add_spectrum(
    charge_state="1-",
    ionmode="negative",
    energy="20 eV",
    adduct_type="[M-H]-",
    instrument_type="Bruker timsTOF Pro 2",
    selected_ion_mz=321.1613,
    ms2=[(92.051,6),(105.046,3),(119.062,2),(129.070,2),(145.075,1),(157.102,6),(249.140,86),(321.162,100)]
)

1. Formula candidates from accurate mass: C11H24FN6O2P (+1.0 ppm), C20H22N2O2 (+1.4 ppm), C12H23F5N2O2 (+1.9 ppm), C18H27O3P (-3.7 ppm), C10H23FN8OS (-4.3 ppm); 28 CHNOPSFCl formulas within 10 ppm
2. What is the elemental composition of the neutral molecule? C20H22N2O2
3. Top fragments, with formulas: 249.140 C17H17N2-; 157.102 C12H13-; 92.051 C6H6N-
4. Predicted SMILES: C1(c2ccccc2)CN(Cc2ncccc2C(=O)O)CC12CCC2
